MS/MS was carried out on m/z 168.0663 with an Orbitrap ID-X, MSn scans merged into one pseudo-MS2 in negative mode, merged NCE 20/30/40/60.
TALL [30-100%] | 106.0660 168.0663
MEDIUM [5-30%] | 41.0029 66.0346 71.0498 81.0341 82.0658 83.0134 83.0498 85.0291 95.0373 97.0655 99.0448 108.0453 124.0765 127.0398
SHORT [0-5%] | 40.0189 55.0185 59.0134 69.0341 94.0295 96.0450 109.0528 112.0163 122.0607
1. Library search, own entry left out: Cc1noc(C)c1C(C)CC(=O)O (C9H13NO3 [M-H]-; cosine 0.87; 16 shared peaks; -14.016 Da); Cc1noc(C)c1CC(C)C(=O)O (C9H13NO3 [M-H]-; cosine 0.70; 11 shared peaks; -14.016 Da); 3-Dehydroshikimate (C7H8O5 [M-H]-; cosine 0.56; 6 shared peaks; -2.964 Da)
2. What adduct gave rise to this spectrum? [M-H]-
3. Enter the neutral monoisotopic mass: 169.0739
4. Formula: C8H11NO3
5. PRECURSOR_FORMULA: C8H10NO3-
6. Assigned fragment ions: 124.0765 C7H10NO-, 108.0453 C6H6NO-, 106.0660 C7H8N-, 95.0373 C5H5NO-, 82.0658 C5H8N-, 81.0341 C5H5O-, 66.0346 C4H4N-, 41.0029 C2HO-
7. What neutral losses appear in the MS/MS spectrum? CO2 (carbon dioxide) to 124.0765, C2H4O2 (acetic acid) to 108.0453
8. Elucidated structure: O=C(O)CCc1c(C)noc1C
